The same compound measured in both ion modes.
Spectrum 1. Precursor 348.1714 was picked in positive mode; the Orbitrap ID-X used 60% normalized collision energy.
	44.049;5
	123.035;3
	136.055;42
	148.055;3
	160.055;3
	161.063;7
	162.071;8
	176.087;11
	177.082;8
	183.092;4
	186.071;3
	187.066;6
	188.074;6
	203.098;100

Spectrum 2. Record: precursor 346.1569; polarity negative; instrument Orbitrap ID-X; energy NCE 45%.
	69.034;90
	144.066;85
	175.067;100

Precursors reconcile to 347.1641 from 348.1714 as [M+H]+, 347.1642 from 346.1569 as [M-H]-.
{"formula": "C18H22FN3O3", "fragments": "from the [M+H]+ precursor, 203.098 C12H12FN2+; 188.074 C11H9FN2+; 187.066 C11H8FN2+; 177.082 C10H10FN2+; 44.049 C2H6N+", "smiles": "Cc1c(C(C)NC(=O)C2(O)CCOCC2)cnn1-c1ccc(F)cc1"}
